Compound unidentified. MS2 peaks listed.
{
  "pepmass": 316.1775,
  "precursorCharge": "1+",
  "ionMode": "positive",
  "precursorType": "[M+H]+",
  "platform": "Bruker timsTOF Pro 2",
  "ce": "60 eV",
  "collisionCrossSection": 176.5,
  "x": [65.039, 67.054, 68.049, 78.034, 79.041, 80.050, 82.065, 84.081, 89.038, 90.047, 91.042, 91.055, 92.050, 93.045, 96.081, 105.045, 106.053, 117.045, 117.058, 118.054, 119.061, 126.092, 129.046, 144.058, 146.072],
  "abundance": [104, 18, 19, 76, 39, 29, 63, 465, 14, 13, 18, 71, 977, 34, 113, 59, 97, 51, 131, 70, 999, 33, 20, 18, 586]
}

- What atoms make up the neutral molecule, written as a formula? C16H21N5O2
- Translate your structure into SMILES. CC(=O)NC1CCCN(C(=O)Cn2cc(-n3cccc3)cn2)C1
